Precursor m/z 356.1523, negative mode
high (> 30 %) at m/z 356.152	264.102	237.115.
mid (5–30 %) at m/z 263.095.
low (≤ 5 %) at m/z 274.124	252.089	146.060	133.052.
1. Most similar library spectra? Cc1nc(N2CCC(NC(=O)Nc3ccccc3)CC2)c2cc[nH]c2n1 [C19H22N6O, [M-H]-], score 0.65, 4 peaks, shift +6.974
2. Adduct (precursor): [M-H]-
3. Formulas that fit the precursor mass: C21H19N5O (+1.7 ppm), C13H23F4N5S (-4.1 ppm), C18H25F2NO2S (+6.1 ppm), C15H32ClNO2S2 (+9.2 ppm); 53 CHNOPSFCl formulas within 10 ppm
4. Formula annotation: C21H19N5O
5. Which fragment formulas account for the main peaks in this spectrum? 274.124 C19H16NO-, 264.102 C15H12N4O-, 263.095 C15H11N4O-, 252.089 C13H10N5O-, 237.115 C14H13N4-, 146.060 C9H8NO-, 133.052 C6H5N4-
6. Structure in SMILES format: c1ccccc1C=CC1C(C(=O)Nc2ccccc2)=C(C)Nc2ncnn21
7. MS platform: Bruker timsTOF Pro 2
8. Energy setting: 20 eV
9. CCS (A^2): 192.8
